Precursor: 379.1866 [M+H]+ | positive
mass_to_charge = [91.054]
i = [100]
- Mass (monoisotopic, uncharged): 378.1791
- Deduce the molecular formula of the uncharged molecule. C19H26N2O6
- Can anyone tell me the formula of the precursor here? C19H27N2O6+
- Putative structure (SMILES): COC(=O)C1CC(NC(=O)OC(C)(C)C)CN1C(=O)OCc1ccccc1
- Instrument: Orbitrap ID-X
- Energy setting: NCE 60
